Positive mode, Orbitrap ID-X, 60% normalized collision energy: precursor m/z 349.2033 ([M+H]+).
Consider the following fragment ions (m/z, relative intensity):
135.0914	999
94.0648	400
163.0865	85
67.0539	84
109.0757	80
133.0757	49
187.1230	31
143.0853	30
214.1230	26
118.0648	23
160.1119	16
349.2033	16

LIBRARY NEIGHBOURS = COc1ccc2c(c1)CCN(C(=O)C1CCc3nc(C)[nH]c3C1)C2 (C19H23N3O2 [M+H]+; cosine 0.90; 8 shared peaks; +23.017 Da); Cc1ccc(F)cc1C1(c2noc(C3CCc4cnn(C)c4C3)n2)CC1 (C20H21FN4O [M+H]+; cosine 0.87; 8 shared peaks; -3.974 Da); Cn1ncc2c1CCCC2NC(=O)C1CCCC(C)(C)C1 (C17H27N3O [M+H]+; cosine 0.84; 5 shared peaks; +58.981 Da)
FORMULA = C21H24N4O
PRECURSOR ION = C21H25N4O+
FRAGMENTS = 163.0865 C9H11N2O+; 135.0914 C8H11N2+; 109.0757 C6H9N2+; 94.0648 C6H8N+; 67.0539 C5H7+
SMILES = Cc1nc2c([nH]1)CC(C(=O)N1CCC(C#N)(c3ccccc3)CC1)CC2
